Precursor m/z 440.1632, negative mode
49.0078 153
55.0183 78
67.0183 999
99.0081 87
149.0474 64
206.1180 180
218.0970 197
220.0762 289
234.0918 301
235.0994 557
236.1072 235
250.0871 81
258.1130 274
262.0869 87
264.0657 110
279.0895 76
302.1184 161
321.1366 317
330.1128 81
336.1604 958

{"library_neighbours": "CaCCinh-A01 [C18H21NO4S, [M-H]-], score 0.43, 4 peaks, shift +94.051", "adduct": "[M+Cl]-", "formula": "C25H27NO4", "precursor_ion": "C25H27ClNO4-", "groups": "ester, ketone, benzene ring, furan", "smiles": "CCCCOC(=O)C1=C(C)NC2=C(C(=O)CC(c3ccccc3)C2)C1c1ccco1", "instrument": "Orbitrap ID-X", "collision_energy": "NCE 60"}
